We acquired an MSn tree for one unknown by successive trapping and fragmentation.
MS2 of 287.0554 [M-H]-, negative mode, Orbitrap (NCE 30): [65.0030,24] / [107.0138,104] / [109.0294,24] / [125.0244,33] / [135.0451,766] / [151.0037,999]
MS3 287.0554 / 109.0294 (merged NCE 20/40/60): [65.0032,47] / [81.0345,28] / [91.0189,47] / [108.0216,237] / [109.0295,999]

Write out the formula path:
C15H11O6-, minus C9H6O4 gives C6H5O2-
Candidate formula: C15H12O6. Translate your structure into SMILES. O=C1CC(c2ccc(O)c(O)c2)Oc2cc(O)cc(O)c21. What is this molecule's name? Eriodictyol.
